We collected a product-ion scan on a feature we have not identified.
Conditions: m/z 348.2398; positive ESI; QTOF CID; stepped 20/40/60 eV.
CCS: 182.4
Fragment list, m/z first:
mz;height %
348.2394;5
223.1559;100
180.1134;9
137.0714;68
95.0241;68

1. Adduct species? [M+H]+
2. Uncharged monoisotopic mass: 347.2321
3. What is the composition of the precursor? C18H30N5O2+
4. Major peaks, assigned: 223.1559 C11H19N4O+, 180.1134 C9H14N3O+, 137.0714 C7H9N2O+, 95.0241 C4H3N2O+
5. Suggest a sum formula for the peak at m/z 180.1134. C9H14N3O+
6. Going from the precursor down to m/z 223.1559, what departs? C7H11NO
7. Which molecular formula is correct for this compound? C18H29N5O2
8. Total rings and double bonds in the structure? 7
9. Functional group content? amide, urea, piperazine, pyrazole
10. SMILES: c1cn(C(C)C)nc1C(=O)N1CCN(C(=O)NC2CCCCC2)CC1
